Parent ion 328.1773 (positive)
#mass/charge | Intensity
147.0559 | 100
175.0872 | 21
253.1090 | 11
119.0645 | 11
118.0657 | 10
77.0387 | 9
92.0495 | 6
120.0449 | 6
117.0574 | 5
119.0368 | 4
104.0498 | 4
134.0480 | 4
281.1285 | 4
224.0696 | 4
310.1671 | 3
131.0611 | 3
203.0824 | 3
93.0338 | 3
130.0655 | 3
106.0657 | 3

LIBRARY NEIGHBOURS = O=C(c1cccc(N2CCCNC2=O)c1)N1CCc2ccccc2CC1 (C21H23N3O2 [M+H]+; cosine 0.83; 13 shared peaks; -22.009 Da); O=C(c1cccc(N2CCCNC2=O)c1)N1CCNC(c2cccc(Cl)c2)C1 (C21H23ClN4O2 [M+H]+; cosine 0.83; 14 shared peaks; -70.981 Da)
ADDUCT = [M+H]+
CANDIDATE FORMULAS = C14H30FNO2S2 (-0.5 ppm), C17H21N5O2 (+1.5 ppm), C12H21F4N5O (+5.5 ppm), C14H27F2NO3S (+6.3 ppm), C15H20F3N5 (+9.0 ppm); 30 CHNOPSFCl formulas within 10 ppm
FORMULA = C17H21N5O2
FRAGMENTS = 253.1090 C14H13N4O+, 175.0872 C10H11N2O+, 147.0559 C8H7N2O+
DIAGNOSTIC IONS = 77.0387 = phenyl
SMILES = CCCc1cc(NC(=O)c2cccc(N3CCCNC3=O)c2)n[nH]1
INSTRUMENT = Bruker timsTOF Pro 2
COLLISION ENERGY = 60 eV
CCS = 180.3
